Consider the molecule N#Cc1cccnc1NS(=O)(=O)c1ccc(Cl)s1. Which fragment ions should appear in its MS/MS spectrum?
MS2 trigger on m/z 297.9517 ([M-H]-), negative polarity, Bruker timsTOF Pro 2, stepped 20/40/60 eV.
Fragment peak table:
peak_mz | 80.9813 | 94.9840 | 116.0257 | 139.0302 | 166.0411 | 169.9936 | 171.0020 | 197.0045 | 198.0135 | 233.9906 | 261.9761 | 297.9526
INTENSITY | 6 | 5 | 27 | 5 | 13 | 3 | 12 | 6 | 19 | 29 | 22 | 100
assignment | C4HS- | - | C6H2N3- | - | - | - | - | - | - | - | C10H4N3O2S2- | C10H5ClN3O2S2-
CCS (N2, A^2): 159.3
